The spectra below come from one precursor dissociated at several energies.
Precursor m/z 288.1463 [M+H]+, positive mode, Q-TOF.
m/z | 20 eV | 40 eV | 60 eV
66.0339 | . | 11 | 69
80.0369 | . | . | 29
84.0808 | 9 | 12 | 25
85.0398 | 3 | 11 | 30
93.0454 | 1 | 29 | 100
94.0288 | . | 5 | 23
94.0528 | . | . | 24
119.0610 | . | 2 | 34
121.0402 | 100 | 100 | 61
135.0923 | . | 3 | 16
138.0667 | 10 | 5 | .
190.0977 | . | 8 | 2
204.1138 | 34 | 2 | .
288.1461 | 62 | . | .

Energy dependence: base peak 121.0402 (C6H5N2O+) at low CE -> 93.0454 (C5H5N2+) at high CE.
Formula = C14H17N5O2
Smiles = Cc1ncncc1C(=O)NC1CCCC1Oc1cn[nH]c1
